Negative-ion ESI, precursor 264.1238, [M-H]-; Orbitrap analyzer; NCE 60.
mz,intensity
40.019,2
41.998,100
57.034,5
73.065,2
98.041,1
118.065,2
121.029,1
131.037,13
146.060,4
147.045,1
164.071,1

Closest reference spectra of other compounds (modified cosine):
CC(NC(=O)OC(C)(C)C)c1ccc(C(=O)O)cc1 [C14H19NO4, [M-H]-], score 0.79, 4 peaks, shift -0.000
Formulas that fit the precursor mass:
C14H19NO4 (-1.3 ppm), C8H20N5O3P (+2.6 ppm), C7H16FN7O3 (+4.6 ppm); 7 CHNOPSFCl formulas within 5 ppm
Predicted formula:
C14H19NO4
Assign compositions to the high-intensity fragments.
131.037 C8H5NO-, 57.034 C3H5O-, 41.998 CNO-
Notable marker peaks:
41.998 = cyanate
Which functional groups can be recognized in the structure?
carboxylic acid; carbamate; benzene ring
Record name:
(S)-3-(1-TERT-BUTOXYCARBONYLAMINO-ETHYL)-BENZOIC ACID
What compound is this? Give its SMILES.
CC(NC(=O)OC(C)(C)C)c1cccc(C(=O)O)c1
